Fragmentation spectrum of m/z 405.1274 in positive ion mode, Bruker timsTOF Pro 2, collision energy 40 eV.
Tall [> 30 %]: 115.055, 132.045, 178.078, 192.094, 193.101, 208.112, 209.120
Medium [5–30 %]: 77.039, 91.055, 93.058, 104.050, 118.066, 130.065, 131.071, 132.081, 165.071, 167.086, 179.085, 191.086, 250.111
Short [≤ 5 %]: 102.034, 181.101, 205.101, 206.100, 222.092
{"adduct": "[M+H]+", "formula": "C23H20N2O3S", "groups": "sulfonamide; benzene ring", "smiles": "O=S(=O)(Cc1noc2ccccc12)N1CCc2ccccc2C1c1ccccc1"}
